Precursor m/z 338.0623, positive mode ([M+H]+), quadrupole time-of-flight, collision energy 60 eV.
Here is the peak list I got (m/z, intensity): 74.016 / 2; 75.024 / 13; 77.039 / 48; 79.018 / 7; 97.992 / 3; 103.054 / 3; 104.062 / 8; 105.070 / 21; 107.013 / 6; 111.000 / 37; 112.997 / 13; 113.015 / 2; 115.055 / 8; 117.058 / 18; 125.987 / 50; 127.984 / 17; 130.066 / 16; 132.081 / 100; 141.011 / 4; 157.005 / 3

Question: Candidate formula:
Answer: C16H16ClNO3S
Question: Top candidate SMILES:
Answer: COc1cc(S(=O)(=O)N2CCc3ccccc3C2)ccc1Cl
